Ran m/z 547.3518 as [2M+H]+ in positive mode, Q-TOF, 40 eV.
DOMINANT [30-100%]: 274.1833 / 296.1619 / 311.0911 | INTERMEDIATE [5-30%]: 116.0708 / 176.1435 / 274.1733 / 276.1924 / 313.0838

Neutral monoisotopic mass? 273.1729. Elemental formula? C17H23NO2. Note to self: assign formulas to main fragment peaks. 176.1435 C12H18N+; 116.0708 C5H10NO2+. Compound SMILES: O=C(NC1CCC(Cc2ccccc2)C1)C1CCCO1. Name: (2S)-N-(3-benzylcyclopentyl)oxolane-2-carboxamide.
